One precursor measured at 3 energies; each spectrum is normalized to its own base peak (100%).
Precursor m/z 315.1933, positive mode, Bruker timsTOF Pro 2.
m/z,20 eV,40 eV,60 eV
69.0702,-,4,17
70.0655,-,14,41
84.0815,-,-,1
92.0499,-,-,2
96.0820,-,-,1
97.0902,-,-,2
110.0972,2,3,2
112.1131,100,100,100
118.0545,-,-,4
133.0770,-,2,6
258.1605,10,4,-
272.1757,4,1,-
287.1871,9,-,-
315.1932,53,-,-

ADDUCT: [M+H]+
FRAGMENTS: 112.1131 C7H14N+; 70.0655 C4H8N+; 69.0702 C5H9+
FORMULA: C16H22N6O
NAME: N-[3-(1-methyl-1H-1,2,3,4-tetrazol-5-yl)phenyl]-2-(4-methylpiperidin-1-yl)acetamide
SMILES: CC1CCN(CC(=O)Nc2cccc(-c3nnnn3C)c2)CC1
